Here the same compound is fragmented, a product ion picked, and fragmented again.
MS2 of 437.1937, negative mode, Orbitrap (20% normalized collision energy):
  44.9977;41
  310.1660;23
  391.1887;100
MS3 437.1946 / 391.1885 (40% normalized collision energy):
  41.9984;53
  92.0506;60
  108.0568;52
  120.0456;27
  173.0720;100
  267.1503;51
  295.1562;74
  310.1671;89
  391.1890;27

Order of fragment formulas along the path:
C22H25N6O4-, minus CH2O2 gives C21H23N6O2-
adduct: [M+HCOO]-
formula: C21H24N6O2
smiles: Cc1ccc(N2CCCC(NC(=O)c3ccc(-n4c(C)c[nH]c4=O)cc3)C2)nn1
name: 4-(5-methyl-2-oxo-2,3-dihydro-1H-imidazol-1-yl)-N-[1-(6-methylpyridazin-3-yl)piperidin-3-yl]benzamide
